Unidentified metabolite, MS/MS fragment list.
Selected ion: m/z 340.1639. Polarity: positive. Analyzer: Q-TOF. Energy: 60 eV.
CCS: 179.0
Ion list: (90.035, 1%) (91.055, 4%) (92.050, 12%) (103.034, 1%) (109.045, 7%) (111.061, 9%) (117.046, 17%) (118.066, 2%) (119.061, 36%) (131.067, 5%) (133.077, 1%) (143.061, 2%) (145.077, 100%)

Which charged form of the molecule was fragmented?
[M+H]+
Calc. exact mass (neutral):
339.1558
What's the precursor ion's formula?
C17H21F3N3O+
Give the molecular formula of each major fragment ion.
145.077 C9H9N2+, 131.067 C7H9F2+, 111.061 C7H8F+, 109.045 C7H6F+, 91.055 C7H7+
m/z 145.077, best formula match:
C9H9N2+
Proposed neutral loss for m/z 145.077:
C8H12F3NO
Empirical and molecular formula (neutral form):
C17H20F3N3O
Double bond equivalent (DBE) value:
8
Substructure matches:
amide, pyridine, imidazole, trifluoromethyl
Assigned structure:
Cc1cccc2nc(CNC(=O)C3CCCC(C(F)(F)F)C3)cn12
